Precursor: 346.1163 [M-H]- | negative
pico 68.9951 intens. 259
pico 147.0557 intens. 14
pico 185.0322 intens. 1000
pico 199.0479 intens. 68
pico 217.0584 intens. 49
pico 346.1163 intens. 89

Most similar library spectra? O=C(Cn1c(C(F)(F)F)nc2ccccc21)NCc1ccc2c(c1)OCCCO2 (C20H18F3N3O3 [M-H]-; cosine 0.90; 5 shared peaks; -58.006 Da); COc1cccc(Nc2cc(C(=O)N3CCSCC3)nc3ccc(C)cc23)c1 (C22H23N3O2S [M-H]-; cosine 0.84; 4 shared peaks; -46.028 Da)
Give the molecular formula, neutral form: C18H16F3N3O
What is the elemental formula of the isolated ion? C18H15F3N3O-
Q: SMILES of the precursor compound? Cc1cc(C)cc(NC(=O)Cn2c(C(F)(F)F)nc3ccccc32)c1
Instrument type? Orbitrap ID-X
Energy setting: 30% (normalized)
